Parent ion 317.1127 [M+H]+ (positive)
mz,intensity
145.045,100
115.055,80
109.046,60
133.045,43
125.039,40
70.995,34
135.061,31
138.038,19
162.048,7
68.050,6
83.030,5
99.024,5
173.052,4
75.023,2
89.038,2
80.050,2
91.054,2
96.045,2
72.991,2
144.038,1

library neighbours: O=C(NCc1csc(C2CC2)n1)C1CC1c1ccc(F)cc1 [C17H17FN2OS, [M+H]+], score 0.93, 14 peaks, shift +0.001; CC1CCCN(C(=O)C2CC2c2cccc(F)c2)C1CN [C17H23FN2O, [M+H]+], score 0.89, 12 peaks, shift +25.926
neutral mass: 316.1046
formula: C17H17FN2OS
precursor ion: C17H18FN2OS+
fragments: 162.048 C10H7FO+, 145.045 C10H6F+, 135.061 C9H8F+, 133.045 C9H6F+, 125.039 C10H5+, 115.055 C9H7+, 109.046 C7H6F+, 68.050 C4H6N+
groups: amide, benzene ring, thiazole, aryl fluoride
smiles: O=C(NCc1csc(C2CC2)n1)C1CC1c1cccc(F)c1
name: N-[(2-cyclopropyl-1,3-thiazol-4-yl)methyl]-2-(3-fluorophenyl)cyclopropane-1-carboxamide
instrument: Bruker timsTOF Pro 2
collision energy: 60 eV
ccs: 179.6
